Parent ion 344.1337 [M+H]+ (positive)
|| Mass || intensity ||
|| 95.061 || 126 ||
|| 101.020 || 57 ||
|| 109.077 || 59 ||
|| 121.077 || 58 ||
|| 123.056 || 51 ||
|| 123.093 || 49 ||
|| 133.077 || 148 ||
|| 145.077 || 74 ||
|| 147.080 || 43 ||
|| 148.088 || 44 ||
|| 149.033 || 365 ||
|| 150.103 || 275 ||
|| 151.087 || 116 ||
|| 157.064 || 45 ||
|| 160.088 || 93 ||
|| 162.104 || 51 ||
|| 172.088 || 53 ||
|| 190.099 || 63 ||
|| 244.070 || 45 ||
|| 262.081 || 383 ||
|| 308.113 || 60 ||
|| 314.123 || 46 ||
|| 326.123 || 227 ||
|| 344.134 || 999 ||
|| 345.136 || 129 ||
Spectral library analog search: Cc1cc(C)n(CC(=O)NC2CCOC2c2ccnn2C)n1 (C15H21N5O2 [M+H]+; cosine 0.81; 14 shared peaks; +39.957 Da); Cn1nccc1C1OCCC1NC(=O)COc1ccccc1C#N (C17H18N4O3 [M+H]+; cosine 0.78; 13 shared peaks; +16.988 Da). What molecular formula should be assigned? C14H16F3N5O2. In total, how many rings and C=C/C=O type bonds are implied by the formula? 8. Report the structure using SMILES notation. Cn1nccc1C1OCCC1NC(=O)Cn1ccc(C(F)(F)F)n1. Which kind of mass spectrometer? Bruker timsTOF Pro 2. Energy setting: stepped 20/40/60 eV. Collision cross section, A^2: 171.8.
